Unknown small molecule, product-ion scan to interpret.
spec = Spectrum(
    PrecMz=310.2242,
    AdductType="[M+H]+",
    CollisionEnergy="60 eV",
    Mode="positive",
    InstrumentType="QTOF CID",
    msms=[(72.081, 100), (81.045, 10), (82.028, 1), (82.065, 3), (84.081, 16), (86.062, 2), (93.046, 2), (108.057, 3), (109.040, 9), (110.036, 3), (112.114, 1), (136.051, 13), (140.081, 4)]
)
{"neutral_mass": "309.2165", "precursor_ion": "C15H28N5O2+", "fragments": "136.051 C6H6N3O+, 84.081 C5H10N+, 72.081 C4H10N+", "formula": "C15H27N5O2", "rdbe": "5", "groups": "methoxy, tertiary amine, urea, pyrrolidine, pyrazole", "smiles": "CCN(C)CC1CCN(C(=O)Nc2cnn(CCOC)c2)C1"}
